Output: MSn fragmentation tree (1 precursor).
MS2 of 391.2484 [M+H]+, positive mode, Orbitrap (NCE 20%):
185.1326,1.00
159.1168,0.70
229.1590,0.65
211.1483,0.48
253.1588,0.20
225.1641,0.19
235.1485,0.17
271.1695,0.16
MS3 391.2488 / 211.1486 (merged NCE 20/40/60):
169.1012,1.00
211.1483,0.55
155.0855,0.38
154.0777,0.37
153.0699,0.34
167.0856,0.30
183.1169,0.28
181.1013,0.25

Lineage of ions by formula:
C23H35O5+, minus C7H16O5 gives C16H19+
Formula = C23H34O5
Smiles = C12=CCCC(OC(=O)C(C)CC)C1C(CCC1CC(O)CC(=O)O1)C(C)C=C2
Name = Mevastatin
Reported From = Penicillium javanicum, Penicillium citrinum and others
